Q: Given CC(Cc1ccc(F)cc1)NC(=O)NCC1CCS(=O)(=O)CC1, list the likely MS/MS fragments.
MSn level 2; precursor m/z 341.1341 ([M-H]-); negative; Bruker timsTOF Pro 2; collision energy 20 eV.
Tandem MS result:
m_z 205.065, i 100, assignment C7H13N2O3S-
m_z 206.025, i 18
m_z 64.970, i 12, assignment HO2S-
m_z 162.064, i 11
CCS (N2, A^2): 182.4
